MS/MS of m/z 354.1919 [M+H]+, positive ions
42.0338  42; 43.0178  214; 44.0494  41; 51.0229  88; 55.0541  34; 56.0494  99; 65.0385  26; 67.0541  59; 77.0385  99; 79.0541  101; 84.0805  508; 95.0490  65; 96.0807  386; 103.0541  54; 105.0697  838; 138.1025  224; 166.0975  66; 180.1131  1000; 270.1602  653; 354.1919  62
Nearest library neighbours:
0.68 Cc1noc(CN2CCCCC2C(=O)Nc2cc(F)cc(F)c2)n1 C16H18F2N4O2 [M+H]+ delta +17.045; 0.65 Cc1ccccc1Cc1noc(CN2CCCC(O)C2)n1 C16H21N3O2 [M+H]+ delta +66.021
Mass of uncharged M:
353.1852
Proposed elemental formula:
C19H23N5O2
Are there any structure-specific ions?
84.0805 = tetrahydropyridinium (piperidine type), 77.0385 = phenyl
Functional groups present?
tertiary amine; benzene ring; piperidine
Propose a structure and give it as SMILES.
Cc1ccc(Cc2noc(CN3CCCCC3c3nc(C)no3)n2)cc1
MS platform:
Orbitrap ID-X, MSn scans merged into one pseudo-MS2
Energy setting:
NCE 15/20/40/60 merged
